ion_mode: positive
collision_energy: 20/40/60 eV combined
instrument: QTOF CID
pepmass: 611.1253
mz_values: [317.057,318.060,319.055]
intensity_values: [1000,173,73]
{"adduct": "[2M+Na]+", "neutral_mass": "294.0674", "formula": "C13H14N2O4S"}
